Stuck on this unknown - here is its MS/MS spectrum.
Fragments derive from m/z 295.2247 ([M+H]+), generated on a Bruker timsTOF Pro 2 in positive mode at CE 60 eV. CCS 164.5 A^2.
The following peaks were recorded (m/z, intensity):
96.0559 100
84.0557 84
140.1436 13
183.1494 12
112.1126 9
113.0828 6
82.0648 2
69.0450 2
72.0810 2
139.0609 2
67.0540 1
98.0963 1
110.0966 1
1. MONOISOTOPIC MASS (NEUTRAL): 294.2168
2. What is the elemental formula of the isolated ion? C14H27N6O+
3. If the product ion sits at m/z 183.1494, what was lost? C4H8N4
4. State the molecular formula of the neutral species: C14H26N6O
5. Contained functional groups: tertiary amine, urea, piperidine
6. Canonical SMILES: CCN1CCC(CCNC(=O)NCc2ncnn2C)CC1
